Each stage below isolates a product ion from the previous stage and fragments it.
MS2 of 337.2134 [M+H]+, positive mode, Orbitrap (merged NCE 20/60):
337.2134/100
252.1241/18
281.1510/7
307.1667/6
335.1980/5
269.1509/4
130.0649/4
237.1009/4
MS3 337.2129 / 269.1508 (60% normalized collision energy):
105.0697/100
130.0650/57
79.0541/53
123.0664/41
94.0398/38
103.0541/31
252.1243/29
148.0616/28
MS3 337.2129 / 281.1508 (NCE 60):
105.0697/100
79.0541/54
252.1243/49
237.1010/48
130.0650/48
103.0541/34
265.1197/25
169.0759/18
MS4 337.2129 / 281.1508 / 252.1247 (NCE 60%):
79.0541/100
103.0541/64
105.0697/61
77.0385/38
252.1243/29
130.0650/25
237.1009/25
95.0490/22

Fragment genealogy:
C19H25N6+, minus C5H8 gives C14H17N6+
C19H25N6+, minus C4H8 gives C15H17N6+, minus CH3N gives C14H14N5+
1. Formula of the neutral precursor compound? C19H24N6
2. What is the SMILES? c1c(C)ccc(Nc2nc(N3CCCCC3)nc3c2cnn3C)c1C
